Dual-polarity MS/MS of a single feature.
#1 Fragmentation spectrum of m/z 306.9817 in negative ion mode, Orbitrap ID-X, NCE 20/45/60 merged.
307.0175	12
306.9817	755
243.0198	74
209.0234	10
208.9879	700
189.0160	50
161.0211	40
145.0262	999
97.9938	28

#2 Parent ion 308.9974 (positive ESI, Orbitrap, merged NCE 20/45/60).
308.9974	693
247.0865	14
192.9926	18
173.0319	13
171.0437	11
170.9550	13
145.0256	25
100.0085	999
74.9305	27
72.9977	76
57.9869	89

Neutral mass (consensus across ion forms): 307.9890 from 306.9817 as [M-H]-, 307.9901 from 308.9974 as [M+H]+
1. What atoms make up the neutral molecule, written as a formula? C10H7F3N2O2S2
2. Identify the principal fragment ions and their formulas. from the [M-H]- precursor, 145.0262 C7H4F3-
3. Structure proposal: O=S(=O)(Nc1nccs1)c1cccc(C(F)(F)F)c1
